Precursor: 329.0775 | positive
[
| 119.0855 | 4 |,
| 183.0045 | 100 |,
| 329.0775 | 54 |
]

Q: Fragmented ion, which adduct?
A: [M+H]+
Q: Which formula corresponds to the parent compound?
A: C17H16N2OS2
Q: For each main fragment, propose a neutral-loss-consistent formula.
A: 183.0045 C7H7N2S2+, 119.0855 C9H11+
Q: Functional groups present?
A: amide; benzene ring; thiophene; thiazole
Q: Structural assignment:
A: c1c(C)ccc(CC(=O)Nc2nc(-c3cccs3)cs2)c1C
Q: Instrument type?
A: Orbitrap ID-X
Q: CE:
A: NCE 20
